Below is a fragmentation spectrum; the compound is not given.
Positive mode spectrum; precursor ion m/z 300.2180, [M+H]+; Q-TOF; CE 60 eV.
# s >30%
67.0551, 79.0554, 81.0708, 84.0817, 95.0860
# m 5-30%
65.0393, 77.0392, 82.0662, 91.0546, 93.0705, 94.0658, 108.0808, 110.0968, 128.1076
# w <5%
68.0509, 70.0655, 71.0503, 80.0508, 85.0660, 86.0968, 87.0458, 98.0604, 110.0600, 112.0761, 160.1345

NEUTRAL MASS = 299.2097
PRECURSOR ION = C16H30NO4+
FRAGMENTS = 128.1076 C7H14NO+, 95.0860 C7H11+, 93.0705 C7H9+, 84.0817 C5H10N+, 82.0662 C5H8N+, 81.0708 C6H9+, 79.0554 C6H7+, 67.0551 C5H7+
FORMULA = C16H29NO4
RDBE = 3
GROUPS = amide; alcohol; methoxy; morpholine
SMILES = C1(COC)CN(C(=O)CC2(O)CCCCC2)CC(C)(C)O1
